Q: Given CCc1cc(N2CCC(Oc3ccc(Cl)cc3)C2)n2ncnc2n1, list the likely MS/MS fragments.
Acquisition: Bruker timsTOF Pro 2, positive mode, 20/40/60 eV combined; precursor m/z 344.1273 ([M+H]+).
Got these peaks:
134.072   27; 161.071   53; 163.086   21; 176.094   1000; 216.125   73; 344.129   884
CCS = 185.2
